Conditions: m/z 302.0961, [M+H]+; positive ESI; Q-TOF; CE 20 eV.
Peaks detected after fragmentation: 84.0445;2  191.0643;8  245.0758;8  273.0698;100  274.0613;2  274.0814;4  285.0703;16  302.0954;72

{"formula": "C15H15N3O2S", "smiles": "O=C1CC(C(=O)Nc2nc(Cc3ccccc3)cs2)CN1"}
